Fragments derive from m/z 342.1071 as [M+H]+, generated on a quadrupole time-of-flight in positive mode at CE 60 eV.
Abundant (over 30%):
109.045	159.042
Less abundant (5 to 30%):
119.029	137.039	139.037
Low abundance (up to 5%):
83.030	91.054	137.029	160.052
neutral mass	341.0987
candidate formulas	C13H19F3NO4P (-1.6 ppm), C10H20FN5O3S2 (+1.9 ppm), C15H14F3N3O3 (+3.2 ppm), C14H22ClF2NO2S (-8.7 ppm), C12H23NO6S2 (+9.2 ppm); 80 CHNOPSFCl formulas within 10 ppm
formula	C15H14F3N3O3
precursor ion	C15H15F3N3O3+
fragments	159.042 C8H6F3+, 119.029 C8H4F+, 109.045 C7H6F+, 91.054 C7H7+
smiles	CN(Cc1cccc(C(F)(F)F)c1)C(=O)c1c(C(=O)O)cnn1C
